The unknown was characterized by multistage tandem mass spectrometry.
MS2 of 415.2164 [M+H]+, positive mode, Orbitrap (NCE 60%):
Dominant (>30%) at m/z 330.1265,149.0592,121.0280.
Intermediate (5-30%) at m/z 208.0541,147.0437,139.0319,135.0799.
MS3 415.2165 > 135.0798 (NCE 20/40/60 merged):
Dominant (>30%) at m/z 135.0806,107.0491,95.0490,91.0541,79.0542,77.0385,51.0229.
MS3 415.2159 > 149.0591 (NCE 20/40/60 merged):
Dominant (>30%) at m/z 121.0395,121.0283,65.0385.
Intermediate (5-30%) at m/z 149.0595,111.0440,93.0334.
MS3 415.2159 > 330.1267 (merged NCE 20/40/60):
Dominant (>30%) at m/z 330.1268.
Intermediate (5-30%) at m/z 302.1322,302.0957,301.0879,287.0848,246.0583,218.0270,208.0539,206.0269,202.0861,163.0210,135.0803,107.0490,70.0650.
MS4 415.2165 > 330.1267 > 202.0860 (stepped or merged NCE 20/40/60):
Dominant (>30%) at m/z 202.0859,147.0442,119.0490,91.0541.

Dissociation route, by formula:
C22H31N4O2S+ -(C13H22N4S)-> C9H9O2+
C22H31N4O2S+ -(C5H11N)-> C17H20N3O2S+ -(C5H8N2S)-> C12H12NO2+
FORMULA: C22H30N4O2S
SMILES: CCOc1ccc(C(=O)N2CCN(c3nc(CN4CCCCC4)cs3)CC2)cc1
NAME: 1-(4-ETHOXYBENZOYL)-4-{4-[(PIPERIDIN-1-YL)METHYL]-1,3-THIAZOL-2-YL}PIPERAZINE
